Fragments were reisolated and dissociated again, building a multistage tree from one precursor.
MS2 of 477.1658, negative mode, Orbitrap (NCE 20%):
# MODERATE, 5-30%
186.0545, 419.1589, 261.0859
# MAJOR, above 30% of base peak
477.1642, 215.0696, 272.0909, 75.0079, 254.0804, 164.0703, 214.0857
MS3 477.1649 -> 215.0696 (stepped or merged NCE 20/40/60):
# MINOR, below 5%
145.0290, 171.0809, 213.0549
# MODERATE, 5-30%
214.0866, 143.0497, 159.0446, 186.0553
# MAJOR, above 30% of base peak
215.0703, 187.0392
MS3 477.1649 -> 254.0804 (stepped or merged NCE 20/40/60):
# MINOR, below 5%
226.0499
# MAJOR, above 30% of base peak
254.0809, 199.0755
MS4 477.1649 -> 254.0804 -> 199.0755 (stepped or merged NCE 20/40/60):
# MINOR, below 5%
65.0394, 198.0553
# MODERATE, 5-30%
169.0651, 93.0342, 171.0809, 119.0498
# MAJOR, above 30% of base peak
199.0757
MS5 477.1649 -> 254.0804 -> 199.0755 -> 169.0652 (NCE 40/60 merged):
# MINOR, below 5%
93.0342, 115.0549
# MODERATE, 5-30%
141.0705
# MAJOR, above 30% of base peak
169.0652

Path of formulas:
C26H25N2O7- -(C11H13NO4)-> C15H12NO3- -(C2HNO)-> C13H11O2- -(CH2O)-> C12H9O-
Adduct: [M-H]-
Formula: C26H26N2O7
Smiles: O=C(COc1ccc2c3c(c(=O)oc2c1)CCCC3)NCC(=O)NC(Cc1ccccc1)C(=O)O
Name: EiM07-17378
